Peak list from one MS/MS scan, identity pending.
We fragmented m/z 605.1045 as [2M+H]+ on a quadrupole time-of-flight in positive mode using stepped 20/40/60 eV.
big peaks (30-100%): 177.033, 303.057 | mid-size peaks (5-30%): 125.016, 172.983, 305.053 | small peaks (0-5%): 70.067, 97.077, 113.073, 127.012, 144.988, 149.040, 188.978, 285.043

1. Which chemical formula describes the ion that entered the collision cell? C24H31Cl2N4O6S2+
2. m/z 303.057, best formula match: C12H16ClN2O3S+
3. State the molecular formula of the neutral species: C12H15ClN2O3S
4. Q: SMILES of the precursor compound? Cc1cccc(Cl)c1S(=O)(=O)NC1CCCNC1=O
